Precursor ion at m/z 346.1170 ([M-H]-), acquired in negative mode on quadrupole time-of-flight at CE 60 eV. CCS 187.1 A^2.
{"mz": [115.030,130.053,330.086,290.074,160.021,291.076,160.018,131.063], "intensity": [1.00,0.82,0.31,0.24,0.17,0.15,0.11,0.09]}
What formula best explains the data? C18H16F3N3O
Determine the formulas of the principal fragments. 330.086 C17H11F3N3O-, 290.074 C17H9FN3O-, 160.021 C9H3FNO-, 130.053 C8H6N2-
Structure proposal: Cc1ccc(NC(=O)c2ccc3c(c2)nc(C)n3C)cc1C(F)(F)F
